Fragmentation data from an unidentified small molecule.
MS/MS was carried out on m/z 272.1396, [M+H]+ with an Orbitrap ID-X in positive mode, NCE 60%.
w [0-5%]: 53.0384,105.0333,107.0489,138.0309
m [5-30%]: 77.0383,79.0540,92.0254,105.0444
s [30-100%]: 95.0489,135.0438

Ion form [M+H]+; neutral M computed as 272.1396 - 1.0073 = 271.1323.
Considering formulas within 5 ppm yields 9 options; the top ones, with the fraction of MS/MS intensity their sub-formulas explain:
C15H17N3O2 +0.9 ppm, 99%
C12H18FN3O3 -3.3 ppm, 100%
C10H18ClN7 +4.1 ppm, 72%
Parsimony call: C15H17N3O2 (+0.9 ppm, RDBE 9) beats C12H18FN3O3, which covers the fragments equally but needs more heteroatom kinds.
Major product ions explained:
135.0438 C8H7O2+, loss of C7H11N3; methylenedioxybenzyl or methoxybenzoyl
105.0444 C6H5N2+, loss of C9H13NO2
95.0489 C6H7O+, loss of C9H11N3O
79.0540 C6H7+, loss of C9H11N3O2
77.0383 C6H5+, loss of C9H13N3O2; phenyl
Correct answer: COc1ccccc1C(=O)Nc1n[nH]c(C2CC2)c1C with formula C15H17N3O2
